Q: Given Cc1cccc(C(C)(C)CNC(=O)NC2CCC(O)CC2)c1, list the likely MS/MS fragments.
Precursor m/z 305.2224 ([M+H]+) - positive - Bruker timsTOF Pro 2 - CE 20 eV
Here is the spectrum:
305.2226	100
147.1175	64
164.1439	45
105.0707	15
159.1133	3
116.1079	2
